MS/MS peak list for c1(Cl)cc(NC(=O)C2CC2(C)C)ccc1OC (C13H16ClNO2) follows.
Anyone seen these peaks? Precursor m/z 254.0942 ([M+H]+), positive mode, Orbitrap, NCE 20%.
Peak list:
254.0941 <100>, 97.0647 <37>, 158.0366 <18>, 122.0600 <5>, 71.0854 <5>, 156.0209 <5>, 123.0678 <5>, 69.0698 <2>
